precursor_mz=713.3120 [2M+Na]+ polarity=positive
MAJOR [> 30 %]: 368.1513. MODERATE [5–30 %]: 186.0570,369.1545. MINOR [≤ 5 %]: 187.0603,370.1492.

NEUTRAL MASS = 345.1610
FORMULA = C16H27NO5S
SMILES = CS(=O)(=O)CC1CCCN1C(=O)CC1(CC(=O)O)CCCCC1
INSTRUMENT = Bruker timsTOF Pro 2
COLLISION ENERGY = 20/40/60 eV combined
CCS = 252.9
